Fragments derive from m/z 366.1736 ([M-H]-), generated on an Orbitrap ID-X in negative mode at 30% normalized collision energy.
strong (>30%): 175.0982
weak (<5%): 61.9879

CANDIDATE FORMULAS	C20H22FN5O (+0.1 ppm), C16H27F2NO6 (+0.6 ppm), C12H26FN7O3S (+1.9 ppm), C23H21N5 (+3.2 ppm), C12H29N7O2S2 (-4.2 ppm); 26 CHNOPSFCl formulas within 5 ppm
FORMULA	C20H22FN5O
SMILES	CC(C)c1nnc2ccc(NC(=O)NC3CC(c4cccc(F)c4)C3)cn12
